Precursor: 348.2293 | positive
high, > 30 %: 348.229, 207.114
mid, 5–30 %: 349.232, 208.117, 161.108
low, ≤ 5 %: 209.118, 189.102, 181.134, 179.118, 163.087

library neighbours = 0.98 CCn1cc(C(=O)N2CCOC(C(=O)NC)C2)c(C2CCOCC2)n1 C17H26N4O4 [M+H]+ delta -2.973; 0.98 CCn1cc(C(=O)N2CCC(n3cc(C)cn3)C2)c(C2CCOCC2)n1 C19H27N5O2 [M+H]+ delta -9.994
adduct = [M+H]+
candidate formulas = C16H30FN3O4 (0.0 ppm), C19H29N3O3 (+3.3 ppm), C13H30N7O2P (+6.2 ppm), C16H33N3O3S (-6.4 ppm); 19 CHNOPSFCl formulas within 10 ppm
formula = C19H29N3O3
precursor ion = C19H30N3O3+
fragments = 207.114 C11H15N2O2+; 179.118 C10H15N2O+; 161.108 C10H13N2+
name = 1-ethyl-N-{7-methoxybicyclo[3.2.0]heptan-6-yl}-3-(oxan-4-yl)-1H-pyrazole-4-carboxamide
smiles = CCn1cc(C(=O)NC2C3CCCC3C2OC)c(C2CCOCC2)n1
instrument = Bruker timsTOF Pro 2
collision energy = 20 eV
ccs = 185.7
